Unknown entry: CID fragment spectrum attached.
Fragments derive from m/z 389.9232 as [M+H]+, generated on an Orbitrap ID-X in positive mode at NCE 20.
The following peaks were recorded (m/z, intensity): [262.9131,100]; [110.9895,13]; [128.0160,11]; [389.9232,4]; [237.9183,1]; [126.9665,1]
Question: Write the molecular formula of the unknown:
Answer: C11H8IN3OS2
Question: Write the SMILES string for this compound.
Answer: O=C(NC(=S)Nc1ccc(I)cn1)c1cccs1
Question: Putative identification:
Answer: N-[(5-iodopyridin-2-yl)carbamothioyl]thiophene-2-carboxamide
